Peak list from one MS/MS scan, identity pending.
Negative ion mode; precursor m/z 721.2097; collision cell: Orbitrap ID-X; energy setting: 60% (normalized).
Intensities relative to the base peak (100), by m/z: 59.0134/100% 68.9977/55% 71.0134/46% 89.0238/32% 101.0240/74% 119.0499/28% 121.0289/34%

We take [M+Cl]-, so the intact neutral weighs 721.2097 - 34.9694 = 686.2403 Da.
Candidate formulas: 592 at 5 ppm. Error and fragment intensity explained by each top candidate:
C26H41F6N2O10P 0.0 ppm, 100%
C28H42N6O10S2 -0.1 ppm, 100%
C39H34F4N2O5 -0.1 ppm, 100%
C37H31FN8O5 +0.2 ppm, 100%
C31H42O17 -2.8 ppm, 100%
Parsimony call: C31H42O17 (-2.8 ppm, RDBE 11) beats C28H42N6O10S2, which covers the fragments equally but needs more heteroatom kinds.
Fragment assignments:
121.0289 C7H5O2-, loss of C24H37ClO15
101.0240 C4H5O3-, loss of C27H37ClO14
71.0134 C3H3O2-, loss of C28H39ClO15
68.9977 C3HO2-, loss of C28H41ClO15
59.0134 C2H3O2-, loss of C29H39ClO15; acetate or sugar cross-ring ion
The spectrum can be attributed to Nuezhenide, C31H42O17, CC=C1C(OC2OC(CO)C(O)C(O)C2O)OC=C(C(=O)OC)C1CC(=O)OCC1OC(OCCc2ccc(O)cc2)C(O)C(O)C1O.
Chiral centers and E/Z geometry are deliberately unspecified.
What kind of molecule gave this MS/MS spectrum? Lipids and lipid-like molecules / Saccharolipids
